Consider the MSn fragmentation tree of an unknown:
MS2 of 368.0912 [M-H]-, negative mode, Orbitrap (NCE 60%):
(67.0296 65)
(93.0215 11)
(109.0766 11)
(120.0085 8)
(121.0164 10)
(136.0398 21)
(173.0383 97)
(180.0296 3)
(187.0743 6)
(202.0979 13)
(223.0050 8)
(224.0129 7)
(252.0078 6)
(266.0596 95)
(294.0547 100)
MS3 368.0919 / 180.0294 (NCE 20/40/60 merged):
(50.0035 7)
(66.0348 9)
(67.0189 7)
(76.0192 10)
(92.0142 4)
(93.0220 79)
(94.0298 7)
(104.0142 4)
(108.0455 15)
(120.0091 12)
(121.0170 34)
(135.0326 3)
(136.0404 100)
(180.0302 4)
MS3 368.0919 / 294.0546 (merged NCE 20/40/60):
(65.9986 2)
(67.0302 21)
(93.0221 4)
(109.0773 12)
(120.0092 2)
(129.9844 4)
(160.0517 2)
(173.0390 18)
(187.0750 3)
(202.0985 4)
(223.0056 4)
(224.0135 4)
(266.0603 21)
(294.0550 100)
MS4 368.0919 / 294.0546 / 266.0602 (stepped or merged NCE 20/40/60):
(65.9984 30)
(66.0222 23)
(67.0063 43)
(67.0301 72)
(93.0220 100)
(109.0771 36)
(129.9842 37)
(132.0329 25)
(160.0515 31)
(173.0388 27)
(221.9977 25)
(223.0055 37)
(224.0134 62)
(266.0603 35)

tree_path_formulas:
C15H18N3O6S-, minus C7H12N2O2S gives C8H6NO4-
C15H18N3O6S-, minus C3H6O2 gives C12H12N3O4S-, minus CO gives C11H12N3O3S-
Assigned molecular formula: C15H19N3O6S
Give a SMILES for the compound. COc1cc(C(=O)O)cc(NS(=O)(=O)c2cnn(C(C)C)c2)c1OC
